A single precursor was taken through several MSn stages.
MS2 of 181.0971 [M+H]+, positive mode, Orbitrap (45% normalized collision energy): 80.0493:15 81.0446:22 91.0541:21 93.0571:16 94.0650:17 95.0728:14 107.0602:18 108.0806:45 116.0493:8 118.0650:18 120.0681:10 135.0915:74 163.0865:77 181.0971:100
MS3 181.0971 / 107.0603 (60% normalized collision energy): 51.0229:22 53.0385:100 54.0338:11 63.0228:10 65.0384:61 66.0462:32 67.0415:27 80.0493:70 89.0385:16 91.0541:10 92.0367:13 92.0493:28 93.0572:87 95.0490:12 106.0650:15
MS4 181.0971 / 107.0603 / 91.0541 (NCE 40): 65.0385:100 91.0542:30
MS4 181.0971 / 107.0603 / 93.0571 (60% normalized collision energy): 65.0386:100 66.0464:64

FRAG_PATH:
C9H13N2O2+, minus C3H6O2 gives C6H7N2+, minus N gives C6H7N+
Formula	C9H12N2O2
Smiles	O=C(O)c1n[nH]c2c1CCCCC2
